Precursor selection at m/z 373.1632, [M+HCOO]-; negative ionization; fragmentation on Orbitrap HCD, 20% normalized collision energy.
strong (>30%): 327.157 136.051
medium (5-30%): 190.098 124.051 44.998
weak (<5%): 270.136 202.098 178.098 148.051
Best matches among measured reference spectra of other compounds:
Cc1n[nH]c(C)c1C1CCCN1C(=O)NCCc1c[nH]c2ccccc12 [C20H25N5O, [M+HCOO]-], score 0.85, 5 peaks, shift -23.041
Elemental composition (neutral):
C16H20N6O2
What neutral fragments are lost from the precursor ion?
CH2O2 (formic acid from the adduct) to 327.157
Inferred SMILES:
CNC(=O)c1ccn(C2CCCN(c3ccncc3C(N)=O)C2)n1
